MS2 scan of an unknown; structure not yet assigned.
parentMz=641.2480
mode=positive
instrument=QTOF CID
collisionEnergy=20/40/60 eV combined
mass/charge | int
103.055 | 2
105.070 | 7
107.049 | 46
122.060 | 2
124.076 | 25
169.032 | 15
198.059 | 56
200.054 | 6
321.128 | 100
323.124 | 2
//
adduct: [2M+H]+
formula: C16H20N2O3S
smiles: CNS(=O)(=O)c1cccc(C(C)NCc2cccc(O)c2)c1
